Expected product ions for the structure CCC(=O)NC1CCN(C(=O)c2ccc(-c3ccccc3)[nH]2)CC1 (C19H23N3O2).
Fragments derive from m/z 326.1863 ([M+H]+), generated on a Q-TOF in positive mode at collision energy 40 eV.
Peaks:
<peaks>
1) [84.081, 42%]
2) [115.055, 33%]
3) [127.088, 6%]
4) [140.108, 5%]
5) [142.066, 6%]
6) [154.124, 5%]
7) [157.134, 47%]
8) [170.061, 100%]
</peaks>
